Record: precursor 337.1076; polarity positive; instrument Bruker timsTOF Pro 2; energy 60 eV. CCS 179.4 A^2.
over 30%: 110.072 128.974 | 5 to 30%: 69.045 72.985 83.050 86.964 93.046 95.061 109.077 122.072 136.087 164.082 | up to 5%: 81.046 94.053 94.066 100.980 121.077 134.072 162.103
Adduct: [M+H]+
Candidate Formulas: C12H24Cl2F2N2S (-0.6 ppm), C15H17ClN4O3 (+4.2 ppm), C17H20O5S (-8.4 ppm); 91 CHNOPSFCl formulas within 10 ppm
Formula: C15H17ClN4O3
Precursor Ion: C15H18ClN4O3+
Fragments: 136.087 C7H10N3+; 128.974 C5H2ClO2+; 122.072 C6H8N3+; 110.072 C5H8N3+; 95.061 C5H7N2+
Smiles: Cc1nccc(NC2COCCC2NC(=O)c2ccoc2Cl)n1
